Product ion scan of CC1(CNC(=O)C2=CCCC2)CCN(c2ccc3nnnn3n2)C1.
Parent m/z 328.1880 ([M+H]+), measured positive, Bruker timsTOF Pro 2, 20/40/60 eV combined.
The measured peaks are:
95.0498:100 133.0764:7 134.0973:10 147.0924:17 148.1016:14 149.1079:11 161.1083:18 245.1658:7 272.1761:58 328.1884:97
CCS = 180.8
